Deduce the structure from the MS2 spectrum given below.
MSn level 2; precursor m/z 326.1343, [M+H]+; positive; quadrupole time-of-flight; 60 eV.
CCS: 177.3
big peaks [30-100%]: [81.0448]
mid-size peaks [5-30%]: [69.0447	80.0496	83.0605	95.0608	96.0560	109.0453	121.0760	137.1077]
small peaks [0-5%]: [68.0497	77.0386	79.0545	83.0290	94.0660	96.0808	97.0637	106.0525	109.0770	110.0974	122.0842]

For [M+H]+ the neutral molecule weighs 326.1343 - 1.0073 = 325.1270.
10 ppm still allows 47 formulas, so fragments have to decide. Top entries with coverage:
C8H20FN9S2 +1.0 ppm, 100%
C10H15F4N7O -1.2 ppm, 100%
C13H14F3N7 +2.3 ppm, 100%
C15H20FN3O2S +3.1 ppm, 100%
C12H19ClF3N5 -3.3 ppm, 100%
Both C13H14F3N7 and C15H20FN3O2S rationalize the MS/MS pattern to the same extent, and the correct formula is C15H20FN3O2S (+3.1 ppm, RDBE 7).
Annotated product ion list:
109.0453 C7H6F+, loss of C8H15N3O2S; fluorobenzyl
96.0560 C4H6N3+, loss of C11H15FO2S
95.0608 C5H7N2+, loss of C10H14FNO2S
83.0605 C4H7N2+, loss of C11H14FNO2S
81.0448 C4H5N2+, loss of C11H16FNO2S
Everything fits c1(C)cc(F)cc(S(=O)(=O)NCc2nccn2CC(C)C)c1, a C15H20FN3O2S molecule.
